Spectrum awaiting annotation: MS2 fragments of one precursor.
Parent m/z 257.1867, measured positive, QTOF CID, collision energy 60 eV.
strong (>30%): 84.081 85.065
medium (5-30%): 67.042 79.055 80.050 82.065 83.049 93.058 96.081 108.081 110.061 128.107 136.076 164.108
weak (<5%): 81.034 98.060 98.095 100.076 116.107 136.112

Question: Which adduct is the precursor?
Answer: [M+H]+
Question: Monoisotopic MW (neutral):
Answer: 256.1787
Question: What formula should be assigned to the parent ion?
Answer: C13H25N2O3+
Question: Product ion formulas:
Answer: 128.107 C7H14NO+, 110.061 C6H8NO+, 96.081 C6H10N+, 85.065 C5H9O+, 84.081 C5H10N+, 83.049 C5H7O+, 82.065 C5H8N+, 80.050 C5H6N+
Question: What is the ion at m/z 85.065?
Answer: C5H9O+
Question: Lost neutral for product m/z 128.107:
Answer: C6H11NO2
Question: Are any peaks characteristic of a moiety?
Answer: 84.081 = tetrahydropyridinium (piperidine type)
Question: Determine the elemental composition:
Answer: C13H24N2O3
Question: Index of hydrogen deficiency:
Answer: 3
Question: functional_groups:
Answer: amide, methoxy, secondary amine, piperidine
Question: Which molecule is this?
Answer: 3-methoxy-1-(4-methoxypiperidine-4-carbonyl)piperidine
Question: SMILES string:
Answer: COC1CCCN(C(=O)C2(OC)CCNCC2)C1
